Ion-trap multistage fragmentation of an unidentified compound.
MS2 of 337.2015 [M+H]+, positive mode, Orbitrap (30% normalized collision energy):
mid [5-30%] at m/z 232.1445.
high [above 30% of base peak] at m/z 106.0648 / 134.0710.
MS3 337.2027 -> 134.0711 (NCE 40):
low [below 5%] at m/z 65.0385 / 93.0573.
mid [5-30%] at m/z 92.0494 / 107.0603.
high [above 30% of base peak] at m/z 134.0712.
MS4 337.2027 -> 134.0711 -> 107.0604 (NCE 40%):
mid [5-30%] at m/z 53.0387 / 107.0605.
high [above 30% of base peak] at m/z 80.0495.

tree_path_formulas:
C20H25N4O+ -(C13H17NO)-> C7H8N3+ -(CHN)-> C6H7N2+
FORMULA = C20H24N4O
SMILES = CCC(CC)C(=O)Nc1nc2ccccc2n1CCc1ccccn1
